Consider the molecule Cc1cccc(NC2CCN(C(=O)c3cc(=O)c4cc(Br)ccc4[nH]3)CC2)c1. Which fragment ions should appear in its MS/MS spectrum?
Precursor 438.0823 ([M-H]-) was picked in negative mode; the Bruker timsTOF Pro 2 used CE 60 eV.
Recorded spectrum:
78.919 : 1.00 (Br-)
106.067 : 0.19 (C7H8N-)
192.951 : 0.04 (C8H4BrN-)
220.948 : 0.34 (C9H4BrNO-)
221.956 : 0.25 (C9H5BrNO-)
251.081 : 0.03 (C15H11N2O2-)
252.087 : 0.06
252.093 : 0.10
276.962 : 0.03 (C11H6BrN2O2-)
276.967 : 0.04
331.009 : 0.47 (C15H12BrN2O2-)
438.084 : 0.09 (C22H21BrN3O2-)
